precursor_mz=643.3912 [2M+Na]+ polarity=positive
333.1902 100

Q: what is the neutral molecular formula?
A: C15H26N4O3
Q: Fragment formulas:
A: 333.1902 C15H26N4NaO3+
Q: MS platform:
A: Bruker timsTOF Pro 2
Q: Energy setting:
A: 40 eV
Q: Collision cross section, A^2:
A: 269.6
